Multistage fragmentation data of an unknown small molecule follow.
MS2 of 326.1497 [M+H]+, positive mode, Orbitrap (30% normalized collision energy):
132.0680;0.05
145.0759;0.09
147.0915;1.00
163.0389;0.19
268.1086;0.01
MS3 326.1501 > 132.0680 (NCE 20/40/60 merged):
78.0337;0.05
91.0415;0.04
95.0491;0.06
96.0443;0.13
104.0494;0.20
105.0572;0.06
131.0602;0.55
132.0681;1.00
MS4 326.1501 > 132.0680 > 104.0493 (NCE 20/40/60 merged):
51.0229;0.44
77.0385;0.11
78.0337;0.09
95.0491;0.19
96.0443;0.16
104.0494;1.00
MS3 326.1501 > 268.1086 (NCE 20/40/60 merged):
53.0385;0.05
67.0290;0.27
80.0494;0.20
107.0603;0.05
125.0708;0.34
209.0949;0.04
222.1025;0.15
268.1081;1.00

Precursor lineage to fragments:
C18H20N3O3+ -(C10H12NO3)-> C8H8N2+ -(CH2N)-> C7H6N+
C18H20N3O3+ -(C3H6O)-> C15H14N3O2+
{"formula": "C18H19N3O3", "smiles": "Cc1ccnc(C(NC(=O)c2ccc(CC(=O)O)cc2)C2CC2)n1"}
